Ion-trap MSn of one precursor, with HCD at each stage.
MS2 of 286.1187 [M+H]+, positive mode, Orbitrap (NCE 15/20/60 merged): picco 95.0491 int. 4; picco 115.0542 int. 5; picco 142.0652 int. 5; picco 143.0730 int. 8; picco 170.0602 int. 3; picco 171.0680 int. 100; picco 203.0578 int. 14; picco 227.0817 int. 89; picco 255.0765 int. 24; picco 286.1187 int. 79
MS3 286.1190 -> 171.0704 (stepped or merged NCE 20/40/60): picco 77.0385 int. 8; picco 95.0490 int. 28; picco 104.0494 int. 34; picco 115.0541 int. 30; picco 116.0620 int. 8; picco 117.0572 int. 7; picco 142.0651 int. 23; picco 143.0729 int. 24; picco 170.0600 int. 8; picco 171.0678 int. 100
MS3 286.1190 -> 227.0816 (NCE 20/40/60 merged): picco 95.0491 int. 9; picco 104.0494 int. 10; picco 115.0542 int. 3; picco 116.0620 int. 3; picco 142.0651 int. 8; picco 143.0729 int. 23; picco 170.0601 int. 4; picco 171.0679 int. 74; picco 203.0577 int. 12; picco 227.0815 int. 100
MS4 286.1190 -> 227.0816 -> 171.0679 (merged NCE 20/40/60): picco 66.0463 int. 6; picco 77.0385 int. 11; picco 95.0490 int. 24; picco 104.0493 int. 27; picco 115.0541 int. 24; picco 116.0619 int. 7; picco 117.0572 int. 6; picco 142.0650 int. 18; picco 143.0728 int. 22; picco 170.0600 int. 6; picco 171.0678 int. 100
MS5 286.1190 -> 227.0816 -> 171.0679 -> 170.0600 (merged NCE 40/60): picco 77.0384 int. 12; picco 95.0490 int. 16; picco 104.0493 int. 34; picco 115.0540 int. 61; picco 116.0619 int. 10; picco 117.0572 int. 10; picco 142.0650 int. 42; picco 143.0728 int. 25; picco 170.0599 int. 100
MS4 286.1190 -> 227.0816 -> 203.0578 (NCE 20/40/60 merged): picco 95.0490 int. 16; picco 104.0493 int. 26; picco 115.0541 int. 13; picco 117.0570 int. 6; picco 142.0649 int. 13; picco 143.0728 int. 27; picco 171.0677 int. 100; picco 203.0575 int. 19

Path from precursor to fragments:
C15H16N3O3+ -(C2H5NO)-> C13H11N2O2+ -(C2H2NO)-> C11H9NO+ -(H)-> C11H8NO+
FORMULA	C15H15N3O3
SMILES	CNC(=O)CNC(=O)c1ccnc(Oc2ccccc2)c1
